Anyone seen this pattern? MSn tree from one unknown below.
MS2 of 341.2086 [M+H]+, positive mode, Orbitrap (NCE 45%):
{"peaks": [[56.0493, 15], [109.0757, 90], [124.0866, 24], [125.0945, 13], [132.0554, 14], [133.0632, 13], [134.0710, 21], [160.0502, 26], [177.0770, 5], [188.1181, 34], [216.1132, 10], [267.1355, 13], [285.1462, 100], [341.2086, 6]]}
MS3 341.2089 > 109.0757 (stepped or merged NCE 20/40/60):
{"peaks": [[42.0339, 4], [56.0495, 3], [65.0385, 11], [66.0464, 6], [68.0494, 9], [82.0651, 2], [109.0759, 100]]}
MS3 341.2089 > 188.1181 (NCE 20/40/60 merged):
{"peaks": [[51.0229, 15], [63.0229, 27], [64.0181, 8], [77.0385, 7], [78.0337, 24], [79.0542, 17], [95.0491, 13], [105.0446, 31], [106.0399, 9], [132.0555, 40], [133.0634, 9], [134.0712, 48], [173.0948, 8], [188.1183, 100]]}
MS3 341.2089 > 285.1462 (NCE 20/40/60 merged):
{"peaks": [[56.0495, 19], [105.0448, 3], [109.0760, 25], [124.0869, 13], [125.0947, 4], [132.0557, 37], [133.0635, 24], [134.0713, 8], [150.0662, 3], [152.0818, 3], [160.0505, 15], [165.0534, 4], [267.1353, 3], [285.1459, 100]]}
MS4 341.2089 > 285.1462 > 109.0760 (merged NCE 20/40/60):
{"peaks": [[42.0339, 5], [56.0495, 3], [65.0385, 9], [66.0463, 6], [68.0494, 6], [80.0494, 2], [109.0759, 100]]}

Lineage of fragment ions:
C18H25N6O+ -(C12H16N4O)-> C6H9N2+
C18H25N6O+ -(C7H11N3O)-> C11H14N3+
C18H25N6O+ -(C4H8)-> C14H17N6O+ -(C8H8N4O)-> C6H9N2+
What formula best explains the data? C18H24N6O
Molecular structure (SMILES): CCC(C)n1ncc2c(C(=O)Nc3c(C)nn(C)c3C)cc(C)nc21
